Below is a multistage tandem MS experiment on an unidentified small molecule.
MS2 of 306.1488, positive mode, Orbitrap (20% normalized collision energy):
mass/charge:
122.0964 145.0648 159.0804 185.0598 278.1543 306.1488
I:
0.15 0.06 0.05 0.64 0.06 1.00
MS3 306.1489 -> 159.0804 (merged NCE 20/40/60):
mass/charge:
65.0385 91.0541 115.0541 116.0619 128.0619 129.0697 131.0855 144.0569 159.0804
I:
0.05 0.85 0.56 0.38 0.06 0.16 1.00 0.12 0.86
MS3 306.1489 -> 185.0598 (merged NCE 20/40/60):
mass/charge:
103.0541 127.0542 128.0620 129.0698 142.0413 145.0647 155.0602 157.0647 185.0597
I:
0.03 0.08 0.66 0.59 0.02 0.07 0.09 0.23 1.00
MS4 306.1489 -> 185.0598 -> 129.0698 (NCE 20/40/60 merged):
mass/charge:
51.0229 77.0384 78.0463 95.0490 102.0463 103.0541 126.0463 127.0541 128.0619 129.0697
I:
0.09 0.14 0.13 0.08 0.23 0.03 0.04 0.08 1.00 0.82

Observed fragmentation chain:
C20H20NO2+ -(C9H9NO)-> C11H11O+
C20H20NO2+ -(C8H11N)-> C12H9O2+ -(C2O2)-> C10H9+
ADDUCT	[M+H]+
FORMULA	C20H19NO2
SMILES	Cc1ccc(C)c(NC(=O)C2=Cc3ccc(C)cc3OC=C2)c1
NAME	N-(2,5-dimethylphenyl)-8-methyl-1-benzoxepine-4-carboxamide
